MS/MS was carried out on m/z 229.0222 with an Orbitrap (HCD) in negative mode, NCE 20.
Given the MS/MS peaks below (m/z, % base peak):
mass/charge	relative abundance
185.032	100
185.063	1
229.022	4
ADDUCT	[M-H]-
FORMULA	C9H5F3N2O2
FRAGMENTS	185.032 C8H4F3N2-
SMILES	O=C(O)c1c(C(F)(F)F)nc2ccccn12
